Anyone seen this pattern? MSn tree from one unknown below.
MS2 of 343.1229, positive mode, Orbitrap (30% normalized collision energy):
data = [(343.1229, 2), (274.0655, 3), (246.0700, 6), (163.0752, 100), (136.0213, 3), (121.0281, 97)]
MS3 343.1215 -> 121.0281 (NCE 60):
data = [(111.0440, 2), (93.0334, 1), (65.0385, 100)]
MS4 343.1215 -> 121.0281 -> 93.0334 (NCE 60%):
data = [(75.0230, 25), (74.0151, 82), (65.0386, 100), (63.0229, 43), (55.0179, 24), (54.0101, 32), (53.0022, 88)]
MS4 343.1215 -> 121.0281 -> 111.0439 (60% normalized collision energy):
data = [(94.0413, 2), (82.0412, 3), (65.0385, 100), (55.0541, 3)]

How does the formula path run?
C17H19N4O2S+ -(C10H14N4S)-> C7H5O2+ -(CO)-> C6H5O+
{"adduct": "[M+H]+", "formula": "C17H18N4O2S", "smiles": "CC(C)Oc1ccc(C(=O)NCc2cn(-c3ccsc3)nn2)cc1"}
